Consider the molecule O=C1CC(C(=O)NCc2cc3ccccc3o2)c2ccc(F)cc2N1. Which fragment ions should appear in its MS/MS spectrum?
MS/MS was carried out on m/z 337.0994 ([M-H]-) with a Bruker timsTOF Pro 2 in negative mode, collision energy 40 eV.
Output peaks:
[117.0346,12] <C8H5O->
[131.0507,3] <C9H7O->
[134.0418,17] <C8H5FN->
[136.0566,8] <C8H7FN->
[144.0457,3] <C9H6NO->
[146.0413,35] <C9H5FN->
[146.0609,7] <C9H8NO->
[149.0284,4] <C8H4FNO->
[150.0366,3] <C8H5FNO->
[162.0358,49] <C9H5FNO->
[164.0519,100] <C9H7FNO->
[190.0308,3] <C10H5FNO2->
[231.0582,3]
